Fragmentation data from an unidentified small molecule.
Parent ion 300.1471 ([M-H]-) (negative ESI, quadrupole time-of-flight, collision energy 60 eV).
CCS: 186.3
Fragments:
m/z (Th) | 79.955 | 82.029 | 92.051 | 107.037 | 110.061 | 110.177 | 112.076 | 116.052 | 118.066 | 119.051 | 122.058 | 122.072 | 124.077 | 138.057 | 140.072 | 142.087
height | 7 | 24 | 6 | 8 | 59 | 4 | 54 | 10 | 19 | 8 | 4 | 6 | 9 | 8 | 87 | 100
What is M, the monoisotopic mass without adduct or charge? 301.1539. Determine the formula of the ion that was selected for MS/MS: C15H18N5O2-. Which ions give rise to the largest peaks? 142.087 C7H12NO2-; 140.072 C7H10NO2-; 112.076 C6H10NO-; 110.061 C6H8NO-; 82.029 C4H4NO-. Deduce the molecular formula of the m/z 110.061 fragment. C6H8NO-. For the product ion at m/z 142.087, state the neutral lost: C8H6N4. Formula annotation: C15H19N5O2. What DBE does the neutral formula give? 9. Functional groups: amide, benzene ring. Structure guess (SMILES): O=C(CC1CCCOC1)NCc1ccc(-c2nnn[nH]2)cc1. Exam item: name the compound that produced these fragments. 2-(oxan-3-yl)-N-{[4-(1H-1,2,3,4-tetrazol-5-yl)phenyl]methyl}acetamide.
